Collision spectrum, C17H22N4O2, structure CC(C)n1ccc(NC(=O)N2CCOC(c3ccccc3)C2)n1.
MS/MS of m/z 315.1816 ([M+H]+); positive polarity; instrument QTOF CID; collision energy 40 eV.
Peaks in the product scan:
m/z 164.108 intensidad 75 C10H14NO+ / m/z 152.083 intensidad 22 C7H10N3O+ / m/z 146.097 intensidad 20 C10H12N+ / m/z 144.082 intensidad 8 C10H10N+
m/z 131.074 intensidad 8 C9H9N+ / m/z 130.068 intensidad 7 C9H8N+ / m/z 129.071 intensidad 19 C10H9+ / m/z 128.060 intensidad 8
m/z 120.082 intensidad 33 C8H10N+ / m/z 119.075 intensidad 31 C8H9N+ / m/z 118.066 intensidad 14 C8H8N+ / m/z 117.071 intensidad 8 C9H9+
m/z 110.036 intensidad 100 C4H4N3O+ / m/z 105.071 intensidad 20 C8H9+ / m/z 103.055 intensidad 9 C8H7+ / m/z 91.055 intensidad 13 C7H7+
Ion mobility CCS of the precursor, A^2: 181.3
